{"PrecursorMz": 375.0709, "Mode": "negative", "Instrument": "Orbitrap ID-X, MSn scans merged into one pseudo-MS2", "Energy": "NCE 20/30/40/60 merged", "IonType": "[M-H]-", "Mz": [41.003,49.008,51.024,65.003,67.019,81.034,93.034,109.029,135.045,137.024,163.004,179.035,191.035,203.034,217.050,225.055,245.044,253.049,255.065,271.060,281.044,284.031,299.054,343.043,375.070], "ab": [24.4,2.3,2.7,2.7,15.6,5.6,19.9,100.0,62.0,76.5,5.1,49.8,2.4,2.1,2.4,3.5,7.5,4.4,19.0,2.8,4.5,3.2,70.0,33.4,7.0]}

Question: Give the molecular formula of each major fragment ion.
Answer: 343.043 C17H11O8-; 299.054 C16H11O6-; 255.065 C15H11O4-; 179.035 C9H7O4-; 137.024 C7H5O3-; 135.045 C8H7O2-; 109.029 C6H5O2-; 93.034 C6H5O-
Question: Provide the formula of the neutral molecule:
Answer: C18H16O9
Question: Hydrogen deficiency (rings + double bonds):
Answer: 11
Question: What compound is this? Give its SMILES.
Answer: COCc1c(O)c(C(=O)O)c(C)c2c1OC(=O)c1c(C)cc(O)c(O)c1O2
Question: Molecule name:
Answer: 3,9,10-Trihydroxy-4-(methoxymethyl)-1,7-dimethyl-6-oxobenzo)b()1,4(benzodioxepine-2-carboxylic acid
